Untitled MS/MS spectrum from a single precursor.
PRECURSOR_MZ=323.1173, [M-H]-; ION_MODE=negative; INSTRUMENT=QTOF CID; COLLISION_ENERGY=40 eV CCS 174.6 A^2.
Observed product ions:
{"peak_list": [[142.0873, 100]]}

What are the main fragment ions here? 142.0873 C7H12NO2-. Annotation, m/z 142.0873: C7H12NO2-. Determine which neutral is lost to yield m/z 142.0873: C9H8ClNO. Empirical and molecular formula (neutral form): C16H21ClN2O3. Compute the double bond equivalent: 7. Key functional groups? carboxylic acid, urea, benzene ring, piperidine, aryl chloride. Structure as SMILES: Cc1cc(CNC(=O)N2CC(C)CC(C(=O)O)C2)ccc1Cl. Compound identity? 1-{[(4-chloro-3-methylphenyl)methyl]carbamoyl}-5-methylpiperidine-3-carboxylic acid.
